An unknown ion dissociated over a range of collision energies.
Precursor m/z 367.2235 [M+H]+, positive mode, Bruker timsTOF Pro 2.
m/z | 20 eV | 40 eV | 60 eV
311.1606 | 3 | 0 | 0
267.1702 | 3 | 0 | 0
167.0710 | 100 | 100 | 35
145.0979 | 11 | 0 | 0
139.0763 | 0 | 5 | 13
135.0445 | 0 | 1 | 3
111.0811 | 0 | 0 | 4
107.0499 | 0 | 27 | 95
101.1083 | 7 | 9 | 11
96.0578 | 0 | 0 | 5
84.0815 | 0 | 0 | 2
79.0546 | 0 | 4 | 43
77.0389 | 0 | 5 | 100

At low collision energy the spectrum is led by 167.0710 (C9H11O3+); at high energy, 77.0389 (C6H5+) takes over.
Exercise: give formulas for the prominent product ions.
167.0710 C9H11O3+, 145.0979 C6H13N2O2+, 139.0763 C8H11O2+, 107.0499 C7H7O+, 101.1083 C5H13N2+, 79.0546 C6H7+, 77.0389 C6H5+
Neutral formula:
C19H30N2O5
Identify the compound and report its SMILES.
COC(=O)c1oc(C(C)N2CCN(C(=O)OC(C)(C)C)C(C)C2)cc1C
